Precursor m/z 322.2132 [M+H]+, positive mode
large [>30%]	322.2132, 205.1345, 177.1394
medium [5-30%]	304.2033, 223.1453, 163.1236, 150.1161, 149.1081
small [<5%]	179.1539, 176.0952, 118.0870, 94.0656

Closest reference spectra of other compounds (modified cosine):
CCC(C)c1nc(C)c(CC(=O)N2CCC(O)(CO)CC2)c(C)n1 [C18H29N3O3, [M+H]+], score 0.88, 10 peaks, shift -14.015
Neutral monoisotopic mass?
321.2052
What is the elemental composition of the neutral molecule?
C17H27N3O3
Identify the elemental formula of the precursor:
C17H28N3O3+
Give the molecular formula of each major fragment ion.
205.1345 C12H17N2O+; 177.1394 C11H17N2+; 149.1081 C9H13N2+
Seeing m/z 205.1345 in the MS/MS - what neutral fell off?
C5H11NO2
Enter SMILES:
CCC(C)c1nc(C)c(CC(=O)N2CC(O)CC2CO)c(C)n1
Name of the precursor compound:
2-[2-(butan-2-yl)-4,6-dimethylpyrimidin-5-yl]-1-[4-hydroxy-2-(hydroxymethyl)pyrrolidin-1-yl]ethan-1-one
MS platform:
Bruker timsTOF Pro 2
CE:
40 eV
Collision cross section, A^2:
182.8
